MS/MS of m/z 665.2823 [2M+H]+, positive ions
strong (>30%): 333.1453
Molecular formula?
C17H20N2O5
MS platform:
Bruker timsTOF Pro 2
CE:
20 eV
CCS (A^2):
255.8
